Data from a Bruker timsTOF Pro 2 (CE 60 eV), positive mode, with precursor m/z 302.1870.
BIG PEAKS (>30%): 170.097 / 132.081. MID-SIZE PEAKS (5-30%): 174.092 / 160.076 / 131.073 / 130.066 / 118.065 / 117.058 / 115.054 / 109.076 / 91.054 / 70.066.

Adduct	[M+H]+
Neutral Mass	301.1790
Fragments	174.092 C11H12NO+, 170.097 C12H12N+, 132.081 C9H10N+, 131.073 C9H9N+, 130.066 C9H8N+, 118.065 C8H8N+, 117.058 C8H7N+, 109.076 C6H9N2+
Formula	C17H23N3O2
Rdbe	8
Smiles	NC1CCN(C(=O)CCCN2C(=O)CCc3ccccc32)C1
